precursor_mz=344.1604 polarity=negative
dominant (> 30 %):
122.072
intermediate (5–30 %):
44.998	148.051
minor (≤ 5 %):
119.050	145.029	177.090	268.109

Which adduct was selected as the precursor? [M+HCOO]-. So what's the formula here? C17H21N3O2. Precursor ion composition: C18H22N3O4-. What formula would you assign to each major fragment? 268.109 C15H14N3O2-, 148.051 C7H6N3O-, 122.072 C6H8N3-. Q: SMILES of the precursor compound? COc1ccc(CC(C)C(=O)Nc2cc(C3CC3)[nH]n2)cc1. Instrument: Orbitrap ID-X. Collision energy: NCE 60%.
